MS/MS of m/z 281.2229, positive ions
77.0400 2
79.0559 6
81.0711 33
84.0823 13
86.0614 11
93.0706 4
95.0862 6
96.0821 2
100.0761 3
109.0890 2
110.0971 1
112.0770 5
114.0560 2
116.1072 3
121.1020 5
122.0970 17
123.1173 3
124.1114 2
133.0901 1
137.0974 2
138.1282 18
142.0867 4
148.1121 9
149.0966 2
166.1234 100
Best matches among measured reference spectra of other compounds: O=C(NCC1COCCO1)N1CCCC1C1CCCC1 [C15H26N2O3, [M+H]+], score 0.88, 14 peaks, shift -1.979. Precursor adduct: [M+H]+. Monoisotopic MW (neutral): 280.2151. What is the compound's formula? C16H28N2O2. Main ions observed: 166.1234 C10H16NO+, 148.1121 C10H14N+, 138.1282 C9H16N+, 122.0970 C8H12N+, 86.0614 C4H8NO+, 84.0823 C5H10N+, 81.0711 C6H9+, 79.0559 C6H7+. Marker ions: 84.0823 = tetrahydropyridinium (piperidine type). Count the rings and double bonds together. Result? 4. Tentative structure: COC1CCN(C(=O)N2CCCC23CCCCC3)CC1. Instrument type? Bruker timsTOF Pro 2. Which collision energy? 40 eV. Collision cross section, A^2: 165.7.
